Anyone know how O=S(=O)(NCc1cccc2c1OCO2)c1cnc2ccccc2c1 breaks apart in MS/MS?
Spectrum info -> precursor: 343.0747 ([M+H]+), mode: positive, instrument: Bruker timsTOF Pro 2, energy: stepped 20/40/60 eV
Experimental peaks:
INTENSE (>30%): m/z 135.0451 / 150.0559 / 343.0758
MODERATE (5-30%): m/z 77.0389 / 79.0546 / 105.0344 / 118.0658 / 128.0504 / 129.0580 / 130.0661 / 146.0610 / 194.0279
FAINT (<5%): m/z 93.0341 / 95.0498 / 103.0547 / 117.0581
